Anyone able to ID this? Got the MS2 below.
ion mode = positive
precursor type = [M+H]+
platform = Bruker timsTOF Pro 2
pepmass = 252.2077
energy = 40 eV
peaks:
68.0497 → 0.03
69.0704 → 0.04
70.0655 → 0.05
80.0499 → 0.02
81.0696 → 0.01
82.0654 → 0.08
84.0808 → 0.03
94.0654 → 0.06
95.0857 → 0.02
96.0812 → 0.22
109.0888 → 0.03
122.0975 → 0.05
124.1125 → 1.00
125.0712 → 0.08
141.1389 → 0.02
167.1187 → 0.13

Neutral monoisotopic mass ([M+H]+): 252.2077 - 1.0073 = 251.2004 Da
There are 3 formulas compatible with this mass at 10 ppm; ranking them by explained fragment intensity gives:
C14H25N3O +2.6 ppm, 100%
C7H22FN9 +8.8 ppm, 11%
C11H26FN3O2 -1.9 ppm, 3%
The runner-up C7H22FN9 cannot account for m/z 124.1125, which C14H25N3O explains as C8H14N+.
Fragment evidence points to C14H25N3O; deviation +2.6 ppm, 4 rings plus double bonds.
Working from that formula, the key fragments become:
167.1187 C9H15N2O+, loss of C5H11N
125.0712 C6H9N2O+, loss of C8H17N
124.1125 C8H14N+, loss of C6H12N2O
96.0812 C6H10N+, loss of C8H16N2O
94.0654 C6H8N+, loss of C8H18N2O
82.0654 C5H8N+, loss of C9H18N2O
70.0655 C4H8N+, loss of C10H18N2O
The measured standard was 3-cyclopentyl-1-[1-(prop-2-en-1-yl)piperidin-4-yl]urea (C14H25N3O), SMILES C=CCN1CCC(NC(=O)NC2CCCC2)CC1.
